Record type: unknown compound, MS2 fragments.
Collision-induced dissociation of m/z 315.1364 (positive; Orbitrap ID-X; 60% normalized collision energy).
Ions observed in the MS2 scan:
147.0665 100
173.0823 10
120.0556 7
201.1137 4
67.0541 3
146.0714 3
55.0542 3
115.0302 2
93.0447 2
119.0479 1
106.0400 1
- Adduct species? [M+H]+
- Identify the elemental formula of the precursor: C15H16FN6O+
- Which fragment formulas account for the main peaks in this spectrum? 201.1137 C11H13N4+; 173.0823 C9H9N4+; 147.0665 C7H7N4+; 120.0556 C6H6N3+; 67.0541 C5H7+
- Give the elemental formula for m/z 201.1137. C11H13N4+
- Name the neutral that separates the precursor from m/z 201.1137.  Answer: C4H3FN2O
- Which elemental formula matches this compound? C15H15FN6O
- Substructures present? aniline nitrogen; piperidine; pyrazole; pyrimidine; aryl fluoride
- Library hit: 5-fluoro-2-[(1-{pyrazolo[1,5-a]pyrazin-4-yl}piperidin-4-yl)oxy]pyrimidine
- Give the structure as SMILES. n1cc(F)cnc1OC1CCN(c2nccn3nccc23)CC1
